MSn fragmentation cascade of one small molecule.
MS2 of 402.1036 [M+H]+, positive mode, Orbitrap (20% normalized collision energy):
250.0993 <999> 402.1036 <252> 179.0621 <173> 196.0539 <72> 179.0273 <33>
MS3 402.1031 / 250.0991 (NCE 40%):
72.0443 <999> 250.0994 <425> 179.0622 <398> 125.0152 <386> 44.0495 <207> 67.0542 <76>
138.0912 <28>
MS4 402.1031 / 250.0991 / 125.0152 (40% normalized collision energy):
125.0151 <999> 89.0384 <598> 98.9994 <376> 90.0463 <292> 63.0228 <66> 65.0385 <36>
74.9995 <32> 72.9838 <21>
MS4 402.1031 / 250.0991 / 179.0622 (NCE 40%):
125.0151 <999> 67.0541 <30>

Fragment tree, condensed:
C20H21ClN3O2S+, minus C6H4N2OS gives C14H17ClNO+, minus C7H11NO gives C7H6Cl+
C20H21ClN3O2S+, minus C6H4N2OS gives C14H17ClNO+, minus C3H5NO gives C11H12Cl+
Give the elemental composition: C20H20ClN3O2S. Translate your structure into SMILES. O=C(NCCn1cnc2ccsc2c1=O)C1(c2ccc(Cl)cc2)CCCC1.
